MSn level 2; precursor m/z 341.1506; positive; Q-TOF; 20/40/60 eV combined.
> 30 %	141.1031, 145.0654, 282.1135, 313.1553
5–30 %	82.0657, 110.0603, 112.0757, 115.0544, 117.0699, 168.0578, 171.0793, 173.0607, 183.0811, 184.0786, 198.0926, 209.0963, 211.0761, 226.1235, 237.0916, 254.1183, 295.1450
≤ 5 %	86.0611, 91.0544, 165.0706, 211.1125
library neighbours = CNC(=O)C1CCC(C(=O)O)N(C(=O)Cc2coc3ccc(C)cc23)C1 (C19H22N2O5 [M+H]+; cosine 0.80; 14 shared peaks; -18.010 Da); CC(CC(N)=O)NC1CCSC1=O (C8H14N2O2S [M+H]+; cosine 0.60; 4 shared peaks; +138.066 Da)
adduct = [M+H-H2O]+
formula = C19H22N2O5
groups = carboxylic acid, amide, benzene ring, piperidine, furan
smiles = c1(C)ccc2c(CC(=O)N3CC(C(=O)NC)CCC3C(=O)O)coc2c1
